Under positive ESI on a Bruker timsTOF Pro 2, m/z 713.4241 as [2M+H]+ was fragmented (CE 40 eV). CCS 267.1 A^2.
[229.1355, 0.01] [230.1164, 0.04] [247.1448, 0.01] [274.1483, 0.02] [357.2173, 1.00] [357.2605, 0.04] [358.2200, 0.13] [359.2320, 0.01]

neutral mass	356.2100
formula	C21H28N2O3
fragments	357.2173 C21H29N2O3+, 230.1164 C14H16NO2+
rdbe	9
smiles	O=C(Nc1cccc(C(=O)N2CCOC3(CCC3)C2)c1)C1CCCCC1
